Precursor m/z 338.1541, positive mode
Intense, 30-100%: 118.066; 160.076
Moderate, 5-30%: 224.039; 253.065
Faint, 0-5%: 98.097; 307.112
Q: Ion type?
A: [M+H]+
Q: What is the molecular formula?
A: C16H23N3O3S
Q: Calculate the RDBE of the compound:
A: 7
Q: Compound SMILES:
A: CNCC1CCCN1S(=O)(=O)c1ccc2c(c1)N(C(C)=O)CC2
Q: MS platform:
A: Bruker timsTOF Pro 2
Q: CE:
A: 40 eV
Q: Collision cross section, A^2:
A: 171.3
